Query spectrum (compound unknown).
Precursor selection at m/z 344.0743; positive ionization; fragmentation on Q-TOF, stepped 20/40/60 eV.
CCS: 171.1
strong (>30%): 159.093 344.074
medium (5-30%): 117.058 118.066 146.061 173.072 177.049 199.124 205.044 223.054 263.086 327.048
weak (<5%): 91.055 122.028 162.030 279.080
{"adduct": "[M+H]+", "formula": "C13H17N3O4S2", "groups": "sulfone, sulfonamide, benzene ring, imidazole", "smiles": "Cc1cccc(-n2ccnc2S(=O)(=O)CCCS(N)(=O)=O)c1"}
